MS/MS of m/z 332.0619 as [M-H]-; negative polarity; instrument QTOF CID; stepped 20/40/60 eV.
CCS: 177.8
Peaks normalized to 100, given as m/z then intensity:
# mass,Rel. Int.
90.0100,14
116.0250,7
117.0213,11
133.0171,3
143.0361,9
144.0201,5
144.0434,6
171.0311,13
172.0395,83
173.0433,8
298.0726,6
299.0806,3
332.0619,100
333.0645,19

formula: C17H11N5OS
smiles: N#Cc1cnn2c(O)cc(CSc3ccnc4ccccc34)nc12
name: 7-hydroxy-5-[(quinolin-4-ylsulfanyl)methyl]pyrazolo[1,5-a]pyrimidine-3-carbonitrile
